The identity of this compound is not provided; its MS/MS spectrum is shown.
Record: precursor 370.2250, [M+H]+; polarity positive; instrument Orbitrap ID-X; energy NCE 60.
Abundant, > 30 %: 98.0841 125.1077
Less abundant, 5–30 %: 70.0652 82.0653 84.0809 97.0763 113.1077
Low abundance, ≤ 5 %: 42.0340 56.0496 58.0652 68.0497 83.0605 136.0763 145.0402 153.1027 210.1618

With [M+H]+ as the ion type, we get M = 370.2250 - 1.0073 = 369.2177.
Candidate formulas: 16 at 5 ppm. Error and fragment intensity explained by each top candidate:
C17H28FN5O3 +0.3 ppm, 99%
C18H32N3O3P -1.1 ppm, 99%
C19H32ClN3O2 -1.6 ppm, 99%
C20H27N5O2 +3.4 ppm, 100%
C12H32ClN9S -3.4 ppm, 97%
Rather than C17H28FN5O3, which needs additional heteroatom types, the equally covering C20H27N5O2 is selected (+3.4 ppm, RDBE 10).
Sub-formulas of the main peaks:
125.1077 C7H13N2+, loss of C13H15N3O2
113.1077 C6H13N2+, loss of C14H15N3O2
98.0841 C5H10N2+, loss of C15H18N3O2
97.0763 C5H9N2+, loss of C15H19N3O2
84.0809 C5H10N+, loss of C15H18N4O2
83.0605 C4H7N2+, loss of C16H21N3O2
82.0653 C5H8N+, loss of C15H20N4O2
70.0652 C4H8N+, loss of C16H20N4O2
Which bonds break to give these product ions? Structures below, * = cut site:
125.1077 *CN1CCN(C(*)C)CC1
98.0841 *CN1CCN(*)CC1
97.0763 *CN1CCN(*)CC1
83.0605 *N1CCN(*)CC1
Spectrum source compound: CC(C(=O)NC1CC1)N1CCN(CCc2nc(-c3ccccc3)no2)CC1, C20H27N5O2.
Stereo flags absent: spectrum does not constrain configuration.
